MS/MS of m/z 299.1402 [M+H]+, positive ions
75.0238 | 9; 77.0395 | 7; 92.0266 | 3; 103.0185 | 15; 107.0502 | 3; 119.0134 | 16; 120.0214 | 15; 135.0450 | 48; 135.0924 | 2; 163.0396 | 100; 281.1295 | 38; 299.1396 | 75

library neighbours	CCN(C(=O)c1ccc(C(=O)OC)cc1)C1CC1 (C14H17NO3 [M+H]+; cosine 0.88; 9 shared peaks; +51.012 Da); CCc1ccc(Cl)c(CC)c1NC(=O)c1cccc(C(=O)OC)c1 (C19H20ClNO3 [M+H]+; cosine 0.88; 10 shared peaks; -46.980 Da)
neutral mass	298.1317
candidate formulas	C8H23N6O2PS (-3.9 ppm), C17H18N2O3 (+4.0 ppm), C12H18F4N2O2 (+8.3 ppm), C14H19F5O (-9.0 ppm); 33 CHNOPSFCl formulas within 10 ppm
formula	C17H18N2O3
smiles	COC(=O)c1cccc(C(=O)Nc2ccccc2N(C)C)c1
instrument	Bruker timsTOF Pro 2
collision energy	20/40/60 eV combined
